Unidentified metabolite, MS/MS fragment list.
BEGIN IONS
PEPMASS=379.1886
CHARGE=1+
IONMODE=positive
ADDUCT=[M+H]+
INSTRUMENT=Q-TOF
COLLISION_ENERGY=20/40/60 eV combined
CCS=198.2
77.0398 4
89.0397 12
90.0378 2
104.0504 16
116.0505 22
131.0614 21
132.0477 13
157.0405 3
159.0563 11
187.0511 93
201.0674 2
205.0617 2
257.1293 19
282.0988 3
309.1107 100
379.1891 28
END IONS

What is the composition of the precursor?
C20H23N6O2+
Propose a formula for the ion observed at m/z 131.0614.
C8H7N2+
Molecular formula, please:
C20H22N6O2
double_bond_equivalents:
13
Best-matching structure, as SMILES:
Cn1cc(-c2noc(-c3cc(C4CC4)nc4onc(CC(C)(C)C)c34)n2)cn1
